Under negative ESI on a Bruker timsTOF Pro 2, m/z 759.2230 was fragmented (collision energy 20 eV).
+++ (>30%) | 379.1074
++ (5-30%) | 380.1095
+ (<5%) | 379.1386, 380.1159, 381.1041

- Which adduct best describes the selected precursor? [2M-H]-
- So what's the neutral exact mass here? 380.1154
- What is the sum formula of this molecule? C16H20N4O5S
- State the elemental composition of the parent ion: C32H39N8O10S2-
